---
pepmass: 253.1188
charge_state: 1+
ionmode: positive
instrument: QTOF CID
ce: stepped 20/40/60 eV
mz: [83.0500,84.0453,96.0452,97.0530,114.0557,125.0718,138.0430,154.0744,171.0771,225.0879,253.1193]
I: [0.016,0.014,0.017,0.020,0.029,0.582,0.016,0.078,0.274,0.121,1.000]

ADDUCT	[M+H]+
NEUTRAL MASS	252.1110
FORMULA	C12H16N2O4
FRAGMENTS	225.0879 C10H13N2O4+, 171.0771 C7H11N2O3+, 154.0744 C7H10N2O2+, 125.0718 C6H9N2O+
SMILES	O(Cc1cc(=O)n(C)c(=O)n1C)C(=O)C1CCC1
NAME	(1,3-dimethyl-2,6-dioxo-1,2,3,6-tetrahydropyrimidin-4-yl)methyl cyclobutanecarboxylate
